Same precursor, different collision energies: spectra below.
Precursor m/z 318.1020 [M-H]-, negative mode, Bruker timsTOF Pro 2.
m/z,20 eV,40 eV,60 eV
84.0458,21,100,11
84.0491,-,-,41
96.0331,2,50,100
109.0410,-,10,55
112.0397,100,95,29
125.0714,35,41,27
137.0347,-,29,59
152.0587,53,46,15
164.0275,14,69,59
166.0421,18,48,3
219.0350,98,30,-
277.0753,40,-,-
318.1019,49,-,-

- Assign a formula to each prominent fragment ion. 277.0753 C14H14ClN2O2-; 166.0421 C9H9ClN-; 164.0275 C9H7ClN-; 137.0347 C6H5N2O2-; 125.0714 C6H9N2O-; 109.0410 C5H5N2O-; 84.0458 C4H6NO-
- Which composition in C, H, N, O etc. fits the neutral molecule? C16H18ClN3O2
- Proposed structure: N1(C(=O)Nc2c(C)noc2CC)CCc2cc(Cl)ccc2C1
- Name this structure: 6-chloro-N-(5-ethyl-3-methyl-1,2-oxazol-4-yl)-1,2,3,4-tetrahydroisoquinoline-2-carboxamide
